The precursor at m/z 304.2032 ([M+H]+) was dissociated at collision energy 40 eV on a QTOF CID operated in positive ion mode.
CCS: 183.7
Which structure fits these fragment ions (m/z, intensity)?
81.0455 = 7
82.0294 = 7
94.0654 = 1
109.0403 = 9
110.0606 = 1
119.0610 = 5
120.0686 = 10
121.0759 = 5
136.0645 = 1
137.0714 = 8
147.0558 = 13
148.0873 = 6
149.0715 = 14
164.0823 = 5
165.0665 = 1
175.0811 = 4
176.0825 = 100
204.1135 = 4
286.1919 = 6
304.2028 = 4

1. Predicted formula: C17H25N3O2
2. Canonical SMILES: CC(C)(CNC(=O)c1cnc(C2CC2)nc1)C1(O)CCCC1
